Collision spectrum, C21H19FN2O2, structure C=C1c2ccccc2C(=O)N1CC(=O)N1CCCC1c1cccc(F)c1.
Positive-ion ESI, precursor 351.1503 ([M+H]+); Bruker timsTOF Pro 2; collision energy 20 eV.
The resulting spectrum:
158.0606[100] / 166.1029[11] C10H13FN+ / 186.0556[86] C11H8NO2+ / 351.1506[27] C21H20FN2O2+
